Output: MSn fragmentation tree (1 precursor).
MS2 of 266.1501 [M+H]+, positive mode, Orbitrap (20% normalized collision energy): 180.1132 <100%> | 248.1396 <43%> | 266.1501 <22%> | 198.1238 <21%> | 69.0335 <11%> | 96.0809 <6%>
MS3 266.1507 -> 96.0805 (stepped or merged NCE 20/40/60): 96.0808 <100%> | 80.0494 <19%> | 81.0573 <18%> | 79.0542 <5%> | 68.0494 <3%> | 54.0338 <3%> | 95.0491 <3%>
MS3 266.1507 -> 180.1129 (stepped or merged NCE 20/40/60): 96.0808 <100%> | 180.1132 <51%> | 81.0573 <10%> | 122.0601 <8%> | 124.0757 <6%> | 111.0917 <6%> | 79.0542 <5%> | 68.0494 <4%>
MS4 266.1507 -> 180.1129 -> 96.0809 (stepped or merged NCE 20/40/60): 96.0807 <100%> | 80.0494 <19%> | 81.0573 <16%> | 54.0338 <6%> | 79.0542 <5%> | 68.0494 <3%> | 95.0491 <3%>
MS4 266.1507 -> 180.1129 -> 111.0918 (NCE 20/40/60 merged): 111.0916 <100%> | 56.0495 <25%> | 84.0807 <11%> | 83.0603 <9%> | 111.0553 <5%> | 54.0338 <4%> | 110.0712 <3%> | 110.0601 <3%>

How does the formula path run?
C13H20N3O3+ -(C7H10N2O3)-> C6H10N+
C13H20N3O3+ -(C4H6O2)-> C9H14N3O+ -(C3H4N2O)-> C6H10N+
C13H20N3O3+ -(C4H6O2)-> C9H14N3O+ -(C3H3NO)-> C6H11N2+
Which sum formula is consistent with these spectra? C13H19N3O3. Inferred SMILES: Cc1noc(CC2(O)CCCN(C(=O)C3CC3)C2)n1.
